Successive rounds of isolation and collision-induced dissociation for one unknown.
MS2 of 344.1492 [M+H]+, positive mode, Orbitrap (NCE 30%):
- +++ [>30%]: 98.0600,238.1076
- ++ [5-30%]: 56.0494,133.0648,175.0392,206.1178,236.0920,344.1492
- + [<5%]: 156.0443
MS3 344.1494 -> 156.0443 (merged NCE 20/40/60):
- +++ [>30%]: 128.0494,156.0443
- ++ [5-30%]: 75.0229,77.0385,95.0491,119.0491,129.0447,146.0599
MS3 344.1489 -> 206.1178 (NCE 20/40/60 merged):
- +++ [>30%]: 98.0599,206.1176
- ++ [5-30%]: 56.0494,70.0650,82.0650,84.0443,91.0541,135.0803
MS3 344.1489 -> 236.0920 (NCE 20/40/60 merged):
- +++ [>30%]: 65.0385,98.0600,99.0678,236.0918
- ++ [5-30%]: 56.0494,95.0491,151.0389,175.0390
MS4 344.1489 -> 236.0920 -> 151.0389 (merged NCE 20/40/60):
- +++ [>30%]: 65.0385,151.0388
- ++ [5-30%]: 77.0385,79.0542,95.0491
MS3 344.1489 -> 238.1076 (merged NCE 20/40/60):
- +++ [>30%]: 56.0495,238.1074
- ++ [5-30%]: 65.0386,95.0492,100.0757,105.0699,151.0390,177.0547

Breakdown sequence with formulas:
C19H22NO5+ -(C9H16O4)-> C10H6NO+
C19H22NO5+ -(C7H6O3)-> C12H16NO2+
C19H22NO5+ -(C7H8O)-> C12H14NO4+ -(C4H7NO)-> C8H7O3+
C19H22NO5+ -(C7H6O)-> C12H16NO4+
{"formula": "C19H21NO5", "smiles": "O=C(O)c1ccc(OCC(O)CN2CCOc3ccccc3C2)cc1"}
